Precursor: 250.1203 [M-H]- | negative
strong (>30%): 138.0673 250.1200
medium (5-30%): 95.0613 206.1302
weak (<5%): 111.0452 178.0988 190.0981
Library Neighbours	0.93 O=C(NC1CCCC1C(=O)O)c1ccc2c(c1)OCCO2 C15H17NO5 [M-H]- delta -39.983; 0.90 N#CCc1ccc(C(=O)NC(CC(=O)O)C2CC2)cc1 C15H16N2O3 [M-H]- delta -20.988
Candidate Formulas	C12H17N3O3 (+2.3 ppm), C10H19F2N3S (+3.2 ppm), C10H14FN7 (-7.5 ppm), C12H17F4N (-8.5 ppm); 9 CHNOPSFCl formulas within 10 ppm
Formula	C12H17N3O3
Neutral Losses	CO2 (carbon dioxide) to 206.1302
Groups	carboxylic acid; amide; pyrazole
Smiles	CCc1cc(C(=O)NC2(CC(=O)O)CCC2)n[nH]1
Instrument	Bruker timsTOF Pro 2
Collision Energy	20/40/60 eV combined
